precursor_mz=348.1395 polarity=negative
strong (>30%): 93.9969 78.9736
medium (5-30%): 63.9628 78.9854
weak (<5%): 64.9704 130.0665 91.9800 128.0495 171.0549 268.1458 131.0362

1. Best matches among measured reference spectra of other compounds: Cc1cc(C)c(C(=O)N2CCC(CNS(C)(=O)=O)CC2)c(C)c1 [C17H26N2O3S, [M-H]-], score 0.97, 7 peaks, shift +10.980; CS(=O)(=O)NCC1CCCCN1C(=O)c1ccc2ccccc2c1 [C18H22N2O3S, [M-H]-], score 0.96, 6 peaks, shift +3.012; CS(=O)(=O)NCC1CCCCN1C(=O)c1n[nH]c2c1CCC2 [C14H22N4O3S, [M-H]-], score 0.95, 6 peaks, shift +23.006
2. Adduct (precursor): [M-H]-
3. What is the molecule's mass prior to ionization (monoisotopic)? 349.1460
4. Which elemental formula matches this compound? C17H23N3O3S
5. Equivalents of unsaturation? 8
6. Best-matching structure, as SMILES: Cn1cc(C(=O)N2CCCCC2CNS(C)(=O)=O)c2ccccc21
7. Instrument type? Bruker timsTOF Pro 2
8. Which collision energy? 60 eV
9. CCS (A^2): 184.5
